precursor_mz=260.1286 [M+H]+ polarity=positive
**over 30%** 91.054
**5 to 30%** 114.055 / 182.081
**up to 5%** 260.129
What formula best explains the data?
C15H17NO3
Elucidated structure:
O=C1N(Cc2ccccc2)CC2(OCCO2)C12CC2
Instrument:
Orbitrap ID-X
Energy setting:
45% (normalized)
